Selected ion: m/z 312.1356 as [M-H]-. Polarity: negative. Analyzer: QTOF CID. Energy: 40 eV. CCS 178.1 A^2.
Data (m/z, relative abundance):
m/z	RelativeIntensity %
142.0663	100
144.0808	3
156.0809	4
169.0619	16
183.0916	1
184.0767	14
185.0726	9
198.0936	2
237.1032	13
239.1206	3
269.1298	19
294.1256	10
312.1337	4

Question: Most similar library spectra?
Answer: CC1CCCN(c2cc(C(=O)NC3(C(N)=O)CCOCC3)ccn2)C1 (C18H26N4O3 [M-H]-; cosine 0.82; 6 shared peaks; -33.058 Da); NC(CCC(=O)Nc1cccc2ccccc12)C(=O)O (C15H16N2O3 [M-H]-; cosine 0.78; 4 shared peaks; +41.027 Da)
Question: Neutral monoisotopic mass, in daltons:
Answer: 313.1426
Question: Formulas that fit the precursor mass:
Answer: C17H19N3O3 (+0.8 ppm), C11H25Cl2N5O (-2.4 ppm), C11H20N7O2P (+4.0 ppm), C8H24N7O2PS (-6.7 ppm), C14H29Cl2NS (+9.9 ppm); 36 CHNOPSFCl formulas within 10 ppm
Question: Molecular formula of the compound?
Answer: C17H19N3O3
Question: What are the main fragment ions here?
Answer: 294.1256 C17H16N3O2-, 269.1298 C16H17N2O2-, 237.1032 C15H13N2O-, 169.0619 C7H9N2O3-, 142.0663 C10H8N-
Question: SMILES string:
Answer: Cc1ccnc2ccc(C(=O)NC3(C(N)=O)CCOCC3)cc12
